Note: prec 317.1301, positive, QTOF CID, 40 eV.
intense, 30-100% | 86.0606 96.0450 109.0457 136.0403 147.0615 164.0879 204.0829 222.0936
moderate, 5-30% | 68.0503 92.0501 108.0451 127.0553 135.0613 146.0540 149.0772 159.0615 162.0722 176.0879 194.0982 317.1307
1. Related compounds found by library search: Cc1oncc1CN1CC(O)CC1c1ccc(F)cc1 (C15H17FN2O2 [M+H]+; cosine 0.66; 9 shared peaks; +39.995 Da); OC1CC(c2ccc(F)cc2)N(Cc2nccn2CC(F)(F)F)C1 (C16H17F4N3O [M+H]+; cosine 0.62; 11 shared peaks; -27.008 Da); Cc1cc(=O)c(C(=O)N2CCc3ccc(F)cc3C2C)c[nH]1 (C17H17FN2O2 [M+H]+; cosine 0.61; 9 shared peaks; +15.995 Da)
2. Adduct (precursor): [M+H]+
3. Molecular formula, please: C17H17FN2O3
4. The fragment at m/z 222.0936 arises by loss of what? C5H5NO
5. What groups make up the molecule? amide, alcohol, benzene ring, pyridine, pyrrolidine, aryl fluoride
6. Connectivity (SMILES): O=C(COc1cccnc1)N1CC(O)CC1c1ccc(F)cc1
7. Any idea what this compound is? 1-[2-(4-fluorophenyl)-4-hydroxypyrrolidin-1-yl]-2-(pyridin-3-yloxy)ethan-1-one
